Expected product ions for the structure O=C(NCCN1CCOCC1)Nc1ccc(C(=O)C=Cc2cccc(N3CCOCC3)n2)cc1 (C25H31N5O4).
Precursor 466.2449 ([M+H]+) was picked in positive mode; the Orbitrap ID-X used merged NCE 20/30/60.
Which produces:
[44.050,8]; [70.065,8]; [84.081,3]; [88.076,3]; [114.091,91]; [131.118,100]; [132.045,28]; [145.076,4]; [146.024,9]; [146.060,8]; [157.097,23]; [173.071,9]; [189.066,8]; [189.103,3]; [217.098,38]; [292.109,8]; [310.155,3]; [336.134,33]; [379.177,24]; [466.244,40]
